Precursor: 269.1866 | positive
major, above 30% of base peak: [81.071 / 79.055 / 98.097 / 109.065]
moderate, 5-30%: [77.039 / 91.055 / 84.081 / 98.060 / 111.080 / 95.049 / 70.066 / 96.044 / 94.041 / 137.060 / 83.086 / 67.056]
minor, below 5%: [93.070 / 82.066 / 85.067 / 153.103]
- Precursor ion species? [M+H]+
- Composition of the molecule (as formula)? C14H24N2O3
- Annotation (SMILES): CC1CCN(C(=O)CCC2(C)CCC(=O)N2)CC1O
- Which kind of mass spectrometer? Bruker timsTOF Pro 2
- CE: 60 eV
